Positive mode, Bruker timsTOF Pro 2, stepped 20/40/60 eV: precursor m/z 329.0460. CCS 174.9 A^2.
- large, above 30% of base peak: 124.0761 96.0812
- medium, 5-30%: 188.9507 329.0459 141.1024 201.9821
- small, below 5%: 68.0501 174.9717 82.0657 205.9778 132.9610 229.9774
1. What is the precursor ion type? [M+H]+
2. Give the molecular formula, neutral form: C14H14Cl2N2O3
3. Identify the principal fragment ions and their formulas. 201.9821 C8H6Cl2NO+; 188.9507 C7H3Cl2O2+; 141.1024 C7H13N2O+; 124.0761 C7H10NO+; 96.0812 C6H10N+
4. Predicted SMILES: O=C(NC1CC(=O)N(C2CC2)C1)c1c(O)cc(Cl)cc1Cl
